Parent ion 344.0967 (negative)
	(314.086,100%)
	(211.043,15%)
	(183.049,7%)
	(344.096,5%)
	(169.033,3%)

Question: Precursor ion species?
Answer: [M-H]-
Question: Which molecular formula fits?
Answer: C18H19NO4S
Question: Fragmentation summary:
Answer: 314.086 C17H16NO3S-
Question: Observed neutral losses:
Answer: CH2O (formaldehyde) to 314.086
Question: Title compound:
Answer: 4-(ethanesulfonyl)-N-(3-phenyloxetan-3-yl)benzamide
Question: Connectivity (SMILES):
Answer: CCS(=O)(=O)c1ccc(C(=O)NC2(c3ccccc3)COC2)cc1
Question: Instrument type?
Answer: Bruker timsTOF Pro 2
Question: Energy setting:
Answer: 20 eV
Question: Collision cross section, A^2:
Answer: 186.4
